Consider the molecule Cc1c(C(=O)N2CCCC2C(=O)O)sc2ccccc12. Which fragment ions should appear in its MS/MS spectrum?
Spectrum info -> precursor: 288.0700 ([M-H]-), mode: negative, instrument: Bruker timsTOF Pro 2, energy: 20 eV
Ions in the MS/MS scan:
147.0272/100.0
187.0586/10.3
244.0804/96.5
288.0700/41.8
